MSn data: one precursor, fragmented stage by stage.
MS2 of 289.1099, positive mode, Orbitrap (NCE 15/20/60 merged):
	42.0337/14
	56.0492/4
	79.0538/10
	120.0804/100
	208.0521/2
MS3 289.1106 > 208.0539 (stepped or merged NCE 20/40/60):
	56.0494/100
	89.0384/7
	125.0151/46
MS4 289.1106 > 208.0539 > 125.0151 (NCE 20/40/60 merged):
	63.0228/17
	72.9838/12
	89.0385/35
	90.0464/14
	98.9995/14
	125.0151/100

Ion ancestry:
C16H18ClN2O+ -(C5H7N)-> C11H11ClNO+ -(C4H5NO)-> C7H6Cl+
1. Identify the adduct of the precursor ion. [M+H-H2O]+
2. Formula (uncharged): C16H19ClN2O2
3. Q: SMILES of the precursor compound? c1ccc(C(O)CCNC(=O)Cc2ccccc2Cl)n1C
